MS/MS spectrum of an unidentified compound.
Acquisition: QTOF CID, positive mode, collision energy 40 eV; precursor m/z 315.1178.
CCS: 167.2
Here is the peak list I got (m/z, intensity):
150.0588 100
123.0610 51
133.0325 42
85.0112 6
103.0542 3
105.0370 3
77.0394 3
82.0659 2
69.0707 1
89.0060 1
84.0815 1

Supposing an [M+H]+ ion, M works out to 315.1178 - 1.0073 = 314.1105 Da.
Mass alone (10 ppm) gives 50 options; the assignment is C14H19FN2O3S, error +1.5 ppm, RDBE 6.
Breaking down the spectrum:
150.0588 C5H12NO2S+, loss of C9H8FNO
133.0325 C5H9O2S+, loss of C9H11FN2O
123.0610 C8H8F+, loss of C6H12N2O3S
105.0370 C4H9OS+, loss of C10H11FN2O2
103.0542 C8H7+, loss of C6H13FN2O3S
85.0112 C4H5S+, loss of C10H15FN2O3
Output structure c1(C)ccc(CNC(=O)NCC2CCCS2(=O)=O)cc1F, formula C14H19FN2O3S.
